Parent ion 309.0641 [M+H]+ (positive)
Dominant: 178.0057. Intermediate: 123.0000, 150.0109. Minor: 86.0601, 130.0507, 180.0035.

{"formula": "C14H13ClN2O4", "fragments": "178.0057 C9H5ClNO+; 150.0109 C8H5ClN+; 86.0601 C4H8NO+", "smiles": "O=C(O)C1CN(C(=O)c2cc3cc(Cl)ccc3[nH]2)CCO1", "instrument": "Bruker timsTOF Pro 2", "collision_energy": "40 eV", "ccs": "167.2"}
